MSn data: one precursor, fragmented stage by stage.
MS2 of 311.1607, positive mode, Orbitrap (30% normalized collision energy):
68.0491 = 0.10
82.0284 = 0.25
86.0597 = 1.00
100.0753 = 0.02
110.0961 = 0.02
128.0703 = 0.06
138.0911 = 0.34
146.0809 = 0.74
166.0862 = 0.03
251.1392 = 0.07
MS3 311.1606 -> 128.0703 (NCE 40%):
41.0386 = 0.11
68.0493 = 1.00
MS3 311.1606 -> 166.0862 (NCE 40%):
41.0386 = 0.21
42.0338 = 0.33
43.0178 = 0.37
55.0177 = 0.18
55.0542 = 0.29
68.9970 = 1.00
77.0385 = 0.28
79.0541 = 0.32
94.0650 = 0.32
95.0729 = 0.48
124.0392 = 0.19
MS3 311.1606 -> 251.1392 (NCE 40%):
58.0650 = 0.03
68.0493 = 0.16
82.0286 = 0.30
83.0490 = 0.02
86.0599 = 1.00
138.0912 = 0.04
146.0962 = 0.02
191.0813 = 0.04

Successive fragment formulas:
C15H23N2O5+ -(C9H13NO3)-> C6H10NO2+
C15H23N2O5+ -(C6H11NO3)-> C9H12NO2+
C15H23N2O5+ -(C2H4O2)-> C13H19N2O3+
Which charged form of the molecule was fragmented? [M+H]+. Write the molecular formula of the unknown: C15H22N2O5. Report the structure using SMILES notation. COC(=O)C1CC(O)CN1C(=O)C(c1cc(C)no1)C(C)C.
